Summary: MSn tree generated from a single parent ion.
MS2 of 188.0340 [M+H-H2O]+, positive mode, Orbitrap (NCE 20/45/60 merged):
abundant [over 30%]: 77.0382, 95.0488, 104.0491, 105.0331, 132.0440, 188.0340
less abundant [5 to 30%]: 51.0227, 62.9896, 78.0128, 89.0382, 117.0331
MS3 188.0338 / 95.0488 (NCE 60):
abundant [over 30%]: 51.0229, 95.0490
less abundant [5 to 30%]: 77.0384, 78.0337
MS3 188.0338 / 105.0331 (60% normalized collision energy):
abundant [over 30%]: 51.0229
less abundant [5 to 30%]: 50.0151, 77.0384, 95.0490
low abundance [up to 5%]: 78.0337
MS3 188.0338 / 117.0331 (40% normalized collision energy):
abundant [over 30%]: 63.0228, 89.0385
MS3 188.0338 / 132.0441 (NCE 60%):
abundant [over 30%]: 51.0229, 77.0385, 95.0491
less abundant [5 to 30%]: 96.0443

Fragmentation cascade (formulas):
C10H6NO3+, minus C2O2 gives C8H6NO+
1. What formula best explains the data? C10H7NO4
2. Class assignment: Organoheterocyclic compounds / Pyridines and derivatives
3. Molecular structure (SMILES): O=C(O)c1ccc(-c2ccco2)[nH]c1=O
